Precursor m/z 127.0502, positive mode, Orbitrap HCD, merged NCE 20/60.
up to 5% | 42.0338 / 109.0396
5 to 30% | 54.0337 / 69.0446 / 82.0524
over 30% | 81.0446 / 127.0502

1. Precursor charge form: [M+H]+
2. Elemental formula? C5H6N2O2
3. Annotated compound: 1-Imidazoleacetic acid
4. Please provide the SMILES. O=C(O)Cn1ccnc1
